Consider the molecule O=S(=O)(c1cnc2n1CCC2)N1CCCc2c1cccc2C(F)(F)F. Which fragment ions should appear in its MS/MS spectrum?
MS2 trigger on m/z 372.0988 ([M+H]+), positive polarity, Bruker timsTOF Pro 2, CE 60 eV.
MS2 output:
Product m/z = 109.076,131.074,132.081,166.047,172.048,180.063,186.053,200.069
norm. int. = 4,7,9,8,4,12,9,100
